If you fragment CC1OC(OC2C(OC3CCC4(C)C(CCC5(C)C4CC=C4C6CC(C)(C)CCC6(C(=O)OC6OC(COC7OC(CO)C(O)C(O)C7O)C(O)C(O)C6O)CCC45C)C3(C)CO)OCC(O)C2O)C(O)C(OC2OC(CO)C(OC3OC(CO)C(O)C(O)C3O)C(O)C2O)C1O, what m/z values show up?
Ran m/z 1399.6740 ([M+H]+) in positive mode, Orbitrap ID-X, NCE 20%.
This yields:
strong (>30%): 85.028 [C4H5O2+] 111.044 129.054 [C6H9O3+] 145.049 [C6H9O4+] 147.065 [C6H11O4+] 163.060 [C6H11O5+] 273.097 279.107 [C11H19O8+] 295.103 [C11H19O9+] 309.118 [C12H21O9+] 325.113 [C12H21O10+] 437.341 455.352
medium (5-30%): 97.028 [C5H5O2+] 127.038 [C6H7O3+] 207.174 237.076 243.086 255.085 259.081 [C11H15O7+]
